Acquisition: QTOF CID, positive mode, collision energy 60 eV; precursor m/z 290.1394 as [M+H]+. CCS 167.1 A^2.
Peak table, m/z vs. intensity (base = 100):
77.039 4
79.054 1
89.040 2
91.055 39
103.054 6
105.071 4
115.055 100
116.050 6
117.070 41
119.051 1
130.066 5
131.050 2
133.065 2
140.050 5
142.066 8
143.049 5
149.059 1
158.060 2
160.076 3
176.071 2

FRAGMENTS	143.049 C10H7O+, 142.066 C10H8N+, 130.066 C9H8N+, 117.070 C9H9+, 116.050 C8H6N+, 115.055 C9H7+, 103.054 C8H7+, 91.055 C7H7+
FORMULA	C16H19NO4
SMILES	O=C(O)c1cccc2c1CCN(C(=O)C1CCCOC1)C2
